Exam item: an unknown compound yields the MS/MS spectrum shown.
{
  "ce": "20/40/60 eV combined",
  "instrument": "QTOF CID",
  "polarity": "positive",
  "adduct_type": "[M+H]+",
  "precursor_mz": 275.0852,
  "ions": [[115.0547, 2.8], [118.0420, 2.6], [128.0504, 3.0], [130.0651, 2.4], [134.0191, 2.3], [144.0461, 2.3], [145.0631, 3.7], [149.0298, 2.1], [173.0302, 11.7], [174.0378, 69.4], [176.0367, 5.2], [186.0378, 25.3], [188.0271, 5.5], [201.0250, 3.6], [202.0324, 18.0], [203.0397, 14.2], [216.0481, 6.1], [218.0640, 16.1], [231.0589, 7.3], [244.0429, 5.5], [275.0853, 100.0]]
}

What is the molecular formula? C14H14N2O2S
Identity: 2-[2-(3-methoxyphenyl)ethenyl]-N-methyl-1,3-thiazole-5-carboxamide
Structure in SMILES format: CNC(=O)c1cnc(C=Cc2cccc(OC)c2)s1
